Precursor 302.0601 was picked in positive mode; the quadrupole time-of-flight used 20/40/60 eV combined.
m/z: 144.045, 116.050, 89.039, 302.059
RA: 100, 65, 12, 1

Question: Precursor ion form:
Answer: [M+H]+
Question: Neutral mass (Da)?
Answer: 301.0521
Question: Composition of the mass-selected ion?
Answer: C14H12N3O3S+
Question: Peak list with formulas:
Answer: 144.045 C9H6NO+; 116.050 C8H6N+
Question: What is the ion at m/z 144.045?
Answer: C9H6NO+
Question: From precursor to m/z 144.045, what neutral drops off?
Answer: C5H6N2O2S
Question: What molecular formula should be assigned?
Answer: C14H11N3O3S
Question: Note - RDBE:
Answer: 11
Question: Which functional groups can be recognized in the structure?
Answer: carboxylic acid; amide; benzene ring; indole; thiazole
Question: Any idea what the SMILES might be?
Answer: O=C(O)c1csc(CNC(=O)c2cccc3cc[nH]c23)n1
